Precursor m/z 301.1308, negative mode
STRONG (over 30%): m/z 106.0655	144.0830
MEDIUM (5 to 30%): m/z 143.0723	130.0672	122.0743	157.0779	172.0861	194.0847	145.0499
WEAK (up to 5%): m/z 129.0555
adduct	[M-H]-
neutral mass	302.1379
candidate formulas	C14H26Cl2F2 (+0.4 ppm), C15H18N4O3 (+0.6 ppm), C12H22ClF3N2O (+2.7 ppm); 34 CHNOPSFCl formulas within 10 ppm
formula	C15H18N4O3
groups	carboxylic acid; amide; benzene ring
smiles	Cc1cccc(-n2nnc(C(=O)NCC(C)C(=O)O)c2C)c1
instrument	Bruker timsTOF Pro 2
collision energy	60 eV
ccs	182.9
